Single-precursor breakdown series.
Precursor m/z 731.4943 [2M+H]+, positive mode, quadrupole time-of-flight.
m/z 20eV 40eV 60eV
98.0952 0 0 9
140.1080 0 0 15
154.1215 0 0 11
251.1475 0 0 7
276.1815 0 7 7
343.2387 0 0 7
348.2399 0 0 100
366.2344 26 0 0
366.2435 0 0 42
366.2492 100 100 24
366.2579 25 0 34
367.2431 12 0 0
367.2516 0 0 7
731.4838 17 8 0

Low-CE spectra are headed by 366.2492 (C18H32N5O3+); high-CE spectra are headed by 348.2399 (C18H30N5O2+).
1. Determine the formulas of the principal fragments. 366.2492 C18H32N5O3+; 348.2399 C18H30N5O2+; 154.1215 C9H16NO+; 140.1080 C8H14NO+
2. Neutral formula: C18H31N5O3
3. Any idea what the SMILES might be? CCC(C)(O)CN1CC2(C1)CN(C(=O)CCc1nnc[nH]1)CC(C)(C)O2
